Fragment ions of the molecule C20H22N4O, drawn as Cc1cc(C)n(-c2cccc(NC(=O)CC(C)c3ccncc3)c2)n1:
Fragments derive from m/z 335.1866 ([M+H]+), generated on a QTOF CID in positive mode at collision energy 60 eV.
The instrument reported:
106.0655 / 1000 "C7H8N+", 120.0811 / 891 "C8H10N+", 132.0686 / 311 "C8H8N2+", 228.1142 / 175 "C13H14N3O+", 92.0497 / 171 "C6H6N+", 187.1106 / 158, 159.0916 / 150 "C10H11N2+", 79.0419 / 131 "C5H5N+", 145.0763 / 120 "C9H9N2+", 186.1049 / 119 "C11H12N3+", 188.1173 / 118 "C11H14N3+", 80.0499 / 112 "C5H6N+"
Collision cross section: 173.3
